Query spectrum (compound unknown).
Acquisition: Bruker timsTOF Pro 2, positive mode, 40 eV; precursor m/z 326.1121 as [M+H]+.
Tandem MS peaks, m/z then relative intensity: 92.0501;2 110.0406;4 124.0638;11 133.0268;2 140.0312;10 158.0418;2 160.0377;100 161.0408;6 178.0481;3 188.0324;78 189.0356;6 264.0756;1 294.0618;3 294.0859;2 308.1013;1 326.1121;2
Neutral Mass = 325.1038
Formula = C15H14F3N3O2
Rdbe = 9
Smiles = COc1ncc(C)cc1NC(=O)c1ccc(C(F)(F)F)nc1C
Name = N-(2-methoxy-5-methylpyridin-3-yl)-2-methyl-6-(trifluoromethyl)pyridine-3-carboxamide
